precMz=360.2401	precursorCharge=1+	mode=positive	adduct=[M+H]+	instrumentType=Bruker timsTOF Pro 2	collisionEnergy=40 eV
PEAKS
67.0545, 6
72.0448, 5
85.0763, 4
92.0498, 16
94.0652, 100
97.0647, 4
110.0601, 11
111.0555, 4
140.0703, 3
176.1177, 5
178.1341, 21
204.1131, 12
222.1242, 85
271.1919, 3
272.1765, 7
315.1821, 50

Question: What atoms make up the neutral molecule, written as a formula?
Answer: C19H29N5O2
Question: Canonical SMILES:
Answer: CN(C)C(=O)N1CCC(C(=O)N2CCN(Cc3cccnc3)CC2)CC1
Question: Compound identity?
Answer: N,N-dimethyl-4-{4-[(pyridin-3-yl)methyl]piperazine-1-carbonyl}piperidine-1-carboxamide
